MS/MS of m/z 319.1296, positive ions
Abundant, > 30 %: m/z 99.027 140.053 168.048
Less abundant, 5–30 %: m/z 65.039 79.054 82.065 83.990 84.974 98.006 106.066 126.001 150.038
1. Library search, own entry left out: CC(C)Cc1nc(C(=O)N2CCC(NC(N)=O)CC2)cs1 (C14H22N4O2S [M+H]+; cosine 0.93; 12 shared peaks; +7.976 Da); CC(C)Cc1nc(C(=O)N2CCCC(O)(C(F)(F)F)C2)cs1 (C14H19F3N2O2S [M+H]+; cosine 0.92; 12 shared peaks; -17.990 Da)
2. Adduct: [M+H]+
3. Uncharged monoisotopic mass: 318.1214
4. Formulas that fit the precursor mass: C14H20F2N2O2S (+3.0 ppm), C14H23FN2OS2 (-4.0 ppm), C9H18F4N6S (-8.3 ppm); 55 CHNOPSFCl formulas within 10 ppm
5. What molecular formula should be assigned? C14H20F2N2O2S
6. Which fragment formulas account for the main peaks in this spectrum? 140.053 C7H10NS+, 83.990 C3H2NS+, 82.065 C5H8N+
7. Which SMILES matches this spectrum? CC(C)Cc1nc(C(=O)N2CCC(F)(F)C(CO)C2)cs1
8. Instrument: Bruker timsTOF Pro 2
9. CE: 60 eV
10. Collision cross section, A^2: 170.7
